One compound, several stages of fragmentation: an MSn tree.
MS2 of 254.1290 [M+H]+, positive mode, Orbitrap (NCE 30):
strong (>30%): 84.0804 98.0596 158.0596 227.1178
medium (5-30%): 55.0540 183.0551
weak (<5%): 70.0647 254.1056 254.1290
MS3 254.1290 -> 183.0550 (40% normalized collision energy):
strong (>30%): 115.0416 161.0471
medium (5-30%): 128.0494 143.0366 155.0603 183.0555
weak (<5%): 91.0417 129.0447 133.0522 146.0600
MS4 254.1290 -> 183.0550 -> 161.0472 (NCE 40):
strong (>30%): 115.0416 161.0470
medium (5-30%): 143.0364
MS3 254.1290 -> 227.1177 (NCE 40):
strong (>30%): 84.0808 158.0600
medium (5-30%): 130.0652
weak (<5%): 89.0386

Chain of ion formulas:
C15H16N3O+ -(C4H9N)-> C11H7N2O+
C15H16N3O+ -(CHN)-> C14H15N2O+
Formula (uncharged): C15H15N3O
Structural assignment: N#CCn1c(C(=O)N2CCCC2)cc2ccccc21
